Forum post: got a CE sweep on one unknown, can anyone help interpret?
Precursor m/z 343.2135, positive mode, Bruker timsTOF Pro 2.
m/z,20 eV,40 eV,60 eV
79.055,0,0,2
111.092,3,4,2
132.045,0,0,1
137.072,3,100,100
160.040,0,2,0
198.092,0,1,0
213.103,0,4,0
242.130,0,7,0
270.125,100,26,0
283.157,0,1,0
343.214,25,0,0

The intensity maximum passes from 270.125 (C15H16N3O2+) at low energy to 137.072 (C7H9N2O+) at high energy.
Q: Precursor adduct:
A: [M+H]+
Q: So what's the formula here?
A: C19H26N4O2
Q: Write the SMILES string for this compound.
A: O=C(Nc1ccc(C)c(C(=O)N(C)C(C)C)c1)c1c(C)nn(C)c1C
Q: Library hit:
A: 1,3,5-trimethyl-N-{4-methyl-3-[methyl(propan-2-yl)carbamoyl]phenyl}-1H-pyrazole-4-carboxamide
